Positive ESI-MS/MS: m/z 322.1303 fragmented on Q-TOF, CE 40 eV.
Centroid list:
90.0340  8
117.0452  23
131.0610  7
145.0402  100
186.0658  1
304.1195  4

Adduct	[M+H]+
Neutral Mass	321.1226
Neutral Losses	H2O (water) to 304.1195
Formula	C17H15N5O2
Smiles	Cc1ccc(-c2n[nH]c(NC(=O)c3cccc4cn[nH]c34)c2C)o1
